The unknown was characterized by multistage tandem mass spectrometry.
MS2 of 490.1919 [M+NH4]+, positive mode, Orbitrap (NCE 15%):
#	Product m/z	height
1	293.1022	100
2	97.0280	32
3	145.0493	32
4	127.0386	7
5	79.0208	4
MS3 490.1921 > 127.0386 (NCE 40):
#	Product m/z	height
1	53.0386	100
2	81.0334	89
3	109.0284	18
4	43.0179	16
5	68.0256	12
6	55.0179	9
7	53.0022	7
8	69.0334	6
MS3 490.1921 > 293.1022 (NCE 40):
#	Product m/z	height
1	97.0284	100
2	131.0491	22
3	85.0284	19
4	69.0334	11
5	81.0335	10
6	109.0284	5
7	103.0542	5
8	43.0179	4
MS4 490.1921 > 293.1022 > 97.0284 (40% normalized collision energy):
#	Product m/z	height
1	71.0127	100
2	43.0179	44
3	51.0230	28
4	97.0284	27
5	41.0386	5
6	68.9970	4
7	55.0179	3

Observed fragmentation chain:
C21H32NO12+ -(C15H25NO9)-> C6H7O3+
C21H32NO12+ -(C6H15NO6)-> C15H17O6+ -(C10H12O4)-> C5H5O2+
Question: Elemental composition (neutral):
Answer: C21H28O12
Question: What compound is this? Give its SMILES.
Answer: O=C(C=Cc1ccccc1)OC1C(CO)OC(CO)(OC2OC(CO)C(O)C(O)C2O)C1O
